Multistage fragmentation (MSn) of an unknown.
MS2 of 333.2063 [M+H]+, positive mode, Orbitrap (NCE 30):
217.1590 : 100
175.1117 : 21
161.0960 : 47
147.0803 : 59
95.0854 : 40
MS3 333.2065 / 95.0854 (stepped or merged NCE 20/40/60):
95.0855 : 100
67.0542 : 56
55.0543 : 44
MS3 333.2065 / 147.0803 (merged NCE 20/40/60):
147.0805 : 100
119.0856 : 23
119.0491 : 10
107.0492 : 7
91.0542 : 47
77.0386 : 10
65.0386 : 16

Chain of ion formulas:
C20H29O4+, minus C13H18O4 gives C7H11+
C20H29O4+, minus C10H18O3 gives C10H11O+
FORMULA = C20H28O4
CLASS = Prenol lipids / Sesquiterpenoids
SMILES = CC(=CCO)C(=O)OC1CCC2=CC(=O)C(=C(C)C)CC2(C)C1C
